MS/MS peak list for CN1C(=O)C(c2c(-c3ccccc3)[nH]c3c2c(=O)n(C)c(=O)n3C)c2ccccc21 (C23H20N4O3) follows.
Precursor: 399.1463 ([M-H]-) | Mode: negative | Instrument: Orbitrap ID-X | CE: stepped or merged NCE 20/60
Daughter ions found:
mz,intensity
171.056,98
279.088,30
286.110,69
298.098,32
307.083,39
314.129,170
322.106,29
327.101,176
342.124,26
371.151,34
384.122,116
399.146,999
